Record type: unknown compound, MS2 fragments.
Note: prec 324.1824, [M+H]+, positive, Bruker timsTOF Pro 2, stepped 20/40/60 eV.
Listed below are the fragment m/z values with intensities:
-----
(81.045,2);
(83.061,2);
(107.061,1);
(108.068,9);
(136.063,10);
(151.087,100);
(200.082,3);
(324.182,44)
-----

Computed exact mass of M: 323.1746. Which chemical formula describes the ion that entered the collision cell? C18H22N5O+. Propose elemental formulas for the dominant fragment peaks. 151.087 C8H11N2O+, 108.068 C6H8N2+. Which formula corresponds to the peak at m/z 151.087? C8H11N2O+. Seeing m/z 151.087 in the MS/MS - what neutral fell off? C10H11N3. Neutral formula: C18H21N5O. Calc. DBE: 11. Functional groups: amide; benzene ring; pyrazole. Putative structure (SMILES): c1ccccc1-n1ncc(C)c1NC(=O)c1cc(C(C)C)n(C)n1.
